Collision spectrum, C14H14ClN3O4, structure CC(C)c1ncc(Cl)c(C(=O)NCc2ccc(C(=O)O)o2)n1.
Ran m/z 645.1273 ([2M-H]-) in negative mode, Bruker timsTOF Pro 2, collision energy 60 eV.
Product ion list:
strong (>30%): 242.093 [C13H12N3O2-] 155.038 [C7H8ClN2-] 214.099 [C12H12N3O-]
medium (5-30%): 198.044 [C8H9ClN3O-] 278.070 [C13H13ClN3O2-] 186.104 121.077 [C7H9N2-] 119.060 [C7H7N2-] 198.066 94.031 [C5H4NO-]
CCS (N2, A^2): 243.0
